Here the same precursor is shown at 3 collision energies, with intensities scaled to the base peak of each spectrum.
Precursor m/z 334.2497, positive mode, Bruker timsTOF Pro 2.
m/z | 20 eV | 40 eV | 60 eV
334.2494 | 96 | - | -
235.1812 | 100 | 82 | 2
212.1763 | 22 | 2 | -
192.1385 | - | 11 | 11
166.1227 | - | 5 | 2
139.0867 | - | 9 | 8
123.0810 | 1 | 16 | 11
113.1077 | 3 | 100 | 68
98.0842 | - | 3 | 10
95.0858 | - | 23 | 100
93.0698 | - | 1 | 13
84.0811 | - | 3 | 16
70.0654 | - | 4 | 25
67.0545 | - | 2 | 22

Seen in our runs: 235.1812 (C14H23N2O+) tops the low-energy scan, 95.0858 (C7H11+) tops the high-energy scan.
Q: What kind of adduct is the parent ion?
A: [M+H]+
Q: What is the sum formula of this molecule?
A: C19H31N3O2
Q: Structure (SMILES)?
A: CC(C(=O)N1CCCC1)N1CCN(C(=O)CC2=CCCCC2)CC1
